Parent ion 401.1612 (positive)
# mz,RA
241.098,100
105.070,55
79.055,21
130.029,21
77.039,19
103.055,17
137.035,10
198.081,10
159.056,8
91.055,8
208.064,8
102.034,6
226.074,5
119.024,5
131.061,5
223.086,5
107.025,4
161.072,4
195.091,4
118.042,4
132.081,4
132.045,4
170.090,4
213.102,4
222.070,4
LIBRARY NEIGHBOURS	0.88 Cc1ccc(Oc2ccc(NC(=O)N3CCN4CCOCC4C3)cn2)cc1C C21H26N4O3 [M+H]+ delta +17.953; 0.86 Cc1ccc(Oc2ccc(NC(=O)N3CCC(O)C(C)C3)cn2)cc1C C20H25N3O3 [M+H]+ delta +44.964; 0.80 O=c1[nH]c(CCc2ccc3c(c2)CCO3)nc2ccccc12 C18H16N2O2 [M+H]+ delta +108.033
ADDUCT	[M+H]+
FORMULA	C23H20N4O3
SMILES	Cc1ccc(Oc2ccc(NC(=O)c3nn(C)c(=O)c4ccccc34)cn2)cc1C
INSTRUMENT	Bruker timsTOF Pro 2
COLLISION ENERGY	60 eV
CCS	208.4
